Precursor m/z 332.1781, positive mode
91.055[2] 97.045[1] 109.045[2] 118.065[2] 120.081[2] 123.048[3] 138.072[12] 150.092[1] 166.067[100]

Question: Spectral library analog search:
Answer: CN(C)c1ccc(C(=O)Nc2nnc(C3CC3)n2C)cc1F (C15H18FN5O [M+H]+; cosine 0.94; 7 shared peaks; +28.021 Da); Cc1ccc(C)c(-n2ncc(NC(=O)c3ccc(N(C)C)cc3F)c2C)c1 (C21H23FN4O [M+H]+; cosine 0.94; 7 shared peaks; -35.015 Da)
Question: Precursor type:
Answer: [M+H]+
Question: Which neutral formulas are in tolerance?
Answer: C8H23F2N9OS (-1.8 ppm), C12H24F3N3O4 (-3.2 ppm), C18H22FN3O2 (+3.7 ppm), C21H21N3O (+7.1 ppm), C13H22F5N3O (+7.6 ppm); 36 CHNOPSFCl formulas within 10 ppm
Question: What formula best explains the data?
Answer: C18H22FN3O2
Question: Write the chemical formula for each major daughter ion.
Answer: 166.067 C9H9FNO+; 138.072 C8H9FN+
Question: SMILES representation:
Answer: COc1c(C)cnc(CNC(=O)c2ccc(N(C)C)c(F)c2)c1C
Question: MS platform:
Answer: Bruker timsTOF Pro 2
Question: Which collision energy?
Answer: 40 eV
Question: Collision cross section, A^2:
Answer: 183.8
